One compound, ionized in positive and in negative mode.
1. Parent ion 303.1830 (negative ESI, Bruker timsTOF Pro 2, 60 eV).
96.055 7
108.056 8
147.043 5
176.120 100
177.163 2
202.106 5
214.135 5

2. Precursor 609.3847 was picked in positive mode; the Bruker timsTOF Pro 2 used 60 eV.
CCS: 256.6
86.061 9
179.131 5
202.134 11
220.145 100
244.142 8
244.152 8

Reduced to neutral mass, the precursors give 304.1903 from 303.1830 as [M-H]-, 304.1887 from 609.3847 as [2M+H]+.
1. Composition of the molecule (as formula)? C16H24N4O2
2. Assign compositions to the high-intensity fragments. from the [2M+H]+ precursor, 244.142 C14H18N3O+, 220.145 C12H18N3O+, 202.134 C12H16N3+, 86.061 C4H8NO+
3. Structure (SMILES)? O=C(CC1COCCN1)Nc1cc(C2CC3CCC2C3)[nH]n1
